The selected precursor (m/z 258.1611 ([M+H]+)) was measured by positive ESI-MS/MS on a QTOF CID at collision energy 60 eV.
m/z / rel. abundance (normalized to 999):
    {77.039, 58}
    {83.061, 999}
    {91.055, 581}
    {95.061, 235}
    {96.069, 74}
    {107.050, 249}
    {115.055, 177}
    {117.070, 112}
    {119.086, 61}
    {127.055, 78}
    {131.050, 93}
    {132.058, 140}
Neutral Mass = 257.1528
Precursor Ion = C15H20N3O+
Fragments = 115.055 C9H7+, 107.050 C7H7O+, 95.061 C5H7N2+, 91.055 C7H7+, 83.061 C4H7N2+
Diagnostic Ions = 91.055 = benzyl/tropylium, 77.039 = phenyl
Formula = C15H19N3O
Rdbe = 8
Groups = secondary amine; benzene ring; imidazole
Smiles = Cn1cncc1CNCC1CCOc2ccccc21
